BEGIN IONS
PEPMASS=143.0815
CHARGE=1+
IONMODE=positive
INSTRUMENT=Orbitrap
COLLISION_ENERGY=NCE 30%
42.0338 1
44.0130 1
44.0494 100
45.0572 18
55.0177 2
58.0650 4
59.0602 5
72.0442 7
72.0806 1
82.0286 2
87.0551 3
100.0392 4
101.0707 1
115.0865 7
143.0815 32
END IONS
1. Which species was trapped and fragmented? [M+H-H2O]+
2. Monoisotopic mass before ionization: 160.0848
3. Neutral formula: C6H12N2O3
4. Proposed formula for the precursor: C6H11N2O2+
5. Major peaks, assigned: 115.0865 C5H11N2O+; 100.0392 C4H6NO2+; 87.0551 C3H7N2O+; 72.0442 C3H6NO+; 59.0602 C2H7N2+; 58.0650 C3H8N+; 45.0572 C2H7N+; 44.0494 C2H6N+
6. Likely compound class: Fatty acids and conjugates
7. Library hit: Daminozide
8. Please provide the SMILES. CN(C)NC(=O)CCC(=O)O
